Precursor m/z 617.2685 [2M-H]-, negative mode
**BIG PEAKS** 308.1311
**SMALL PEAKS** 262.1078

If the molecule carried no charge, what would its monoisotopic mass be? 309.1376
MolecularFormula: C16H20FNO4
Fragmentation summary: 262.1078 C14H16NO4-
Any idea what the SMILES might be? COc1ccc(CC(=O)NC2CCC(C(=O)O)CC2)cc1F
Which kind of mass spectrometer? Bruker timsTOF Pro 2
Energy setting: 20 eV
CCS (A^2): 245.6
